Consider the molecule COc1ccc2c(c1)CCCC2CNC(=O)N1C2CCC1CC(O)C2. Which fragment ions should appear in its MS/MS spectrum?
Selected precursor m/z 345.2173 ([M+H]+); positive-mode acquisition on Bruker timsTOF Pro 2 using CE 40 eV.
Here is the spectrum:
ABUNDANT, 30-100%:
93.071 [C7H9+],175.113 [C12H15O+]
LESS ABUNDANT, 5-30%:
77.039 [C6H5+],84.081 [C5H10N+],91.055 [C7H7+],110.061 [C6H8NO+],112.077 [C6H10NO+],128.108 [C7H14NO+],136.076 [C8H10NO+],147.081 [C10H11O+],154.087 [C8H12NO2+],160.089 [C11H12O+]
CCS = 182.8
